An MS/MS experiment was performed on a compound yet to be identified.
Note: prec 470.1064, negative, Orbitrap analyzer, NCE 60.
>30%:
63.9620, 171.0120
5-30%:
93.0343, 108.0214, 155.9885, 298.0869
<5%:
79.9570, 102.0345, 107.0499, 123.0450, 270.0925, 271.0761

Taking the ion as [M-H]-, the neutral mass is 470.1064 + 1.0073 = 471.1137 Da.
Filtering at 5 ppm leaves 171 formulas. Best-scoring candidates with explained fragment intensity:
C17H19F2N7O5S +0.1 ppm, 100%
C27H21NO5S -0.8 ppm, 100%
C22H22ClN5O3S +1.0 ppm, 100%
Tie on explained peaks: C27H21NO5S vs C17H19F2N7O5S. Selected C27H21NO5S at -0.8 ppm, RDBE 18.
Taking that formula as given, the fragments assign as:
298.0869 C20H12NO2-, loss of C7H8O3S
171.0120 C7H7O3S-, loss of C20H13NO2
155.9885 C6H4O3S-, loss of C21H16NO2
93.0343 C6H5O-, loss of C21H15NO4S
79.9570 O3S-, loss of C27H20NO2
63.9620 O2S-, loss of C27H20NO3
ID: COc1ccc(S(=O)(=O)Nc2cc(-c3c(O)ccc4ccccc34)c(O)c3ccccc23)cc1  FORMULA: C27H21NO5S
